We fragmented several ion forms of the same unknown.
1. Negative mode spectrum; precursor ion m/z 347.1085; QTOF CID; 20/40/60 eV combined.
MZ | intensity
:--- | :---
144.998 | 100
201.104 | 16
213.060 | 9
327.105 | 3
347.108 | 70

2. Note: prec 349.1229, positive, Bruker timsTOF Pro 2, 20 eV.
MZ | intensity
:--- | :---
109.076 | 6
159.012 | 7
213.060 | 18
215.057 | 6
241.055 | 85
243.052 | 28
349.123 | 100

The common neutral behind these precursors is 348.1158 from 347.1085 as [M-H]-, 348.1156 from 349.1229 as [M+H]+.
Empirical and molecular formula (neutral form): C17H18ClFN4O. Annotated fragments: from the [M+H]+ precursor, 241.055 C11H11ClFN2O+; 213.060 C10H11ClFN2+; 159.012 C6H5ClFN2+; 109.076 C6H9N2+. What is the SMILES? O=C(NCc1cccnc1)C1CCN(c2ncc(Cl)cc2F)CC1. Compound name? 1-(5-chloro-3-fluoropyridin-2-yl)-N-[(pyridin-3-yl)methyl]piperidine-4-carboxamide.
